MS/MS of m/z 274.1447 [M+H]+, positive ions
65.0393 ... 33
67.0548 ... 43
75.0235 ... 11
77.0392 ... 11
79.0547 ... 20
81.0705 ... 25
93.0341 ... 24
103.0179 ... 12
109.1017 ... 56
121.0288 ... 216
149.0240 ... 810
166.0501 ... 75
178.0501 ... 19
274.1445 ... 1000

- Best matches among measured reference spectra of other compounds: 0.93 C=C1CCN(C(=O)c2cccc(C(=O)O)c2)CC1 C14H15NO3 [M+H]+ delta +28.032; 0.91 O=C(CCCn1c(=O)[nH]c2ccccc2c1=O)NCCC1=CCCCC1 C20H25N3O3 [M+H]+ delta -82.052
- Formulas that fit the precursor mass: C7H21FN5O3P (+3.0 ppm), C16H19NO3 (+3.4 ppm), C10H21F2NO5 (-5.0 ppm); 15 CHNOPSFCl formulas within 10 ppm
- Which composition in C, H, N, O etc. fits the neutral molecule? C16H19NO3
- Assign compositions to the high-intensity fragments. 166.0501 C8H8NO3+; 149.0240 C8H5O3+; 121.0288 C7H5O2+; 109.1017 C8H13+; 67.0548 C5H7+; 65.0393 C5H5+
- Resolved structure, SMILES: O=C(O)c1cccc(C(=O)N2CCCC3CCCC32)c1
- Which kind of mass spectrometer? Bruker timsTOF Pro 2
- CE: 20/40/60 eV combined
- Collision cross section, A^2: 166.1
